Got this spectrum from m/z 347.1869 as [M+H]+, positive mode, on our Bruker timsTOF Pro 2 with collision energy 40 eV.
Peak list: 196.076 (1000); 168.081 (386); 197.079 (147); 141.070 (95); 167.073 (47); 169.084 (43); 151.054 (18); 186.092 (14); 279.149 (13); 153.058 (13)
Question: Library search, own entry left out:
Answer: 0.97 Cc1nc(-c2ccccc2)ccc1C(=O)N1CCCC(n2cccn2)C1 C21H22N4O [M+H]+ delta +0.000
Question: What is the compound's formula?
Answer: C21H22N4O
Question: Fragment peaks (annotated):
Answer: 196.076 C13H10NO+; 168.081 C12H10N+; 167.073 C12H9N+
Question: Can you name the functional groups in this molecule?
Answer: amide; benzene ring; pyridine; piperidine; imidazole
Question: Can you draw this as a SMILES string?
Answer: Cc1nc(-c2ccccc2)ccc1C(=O)N1CCCC(n2ccnc2)C1
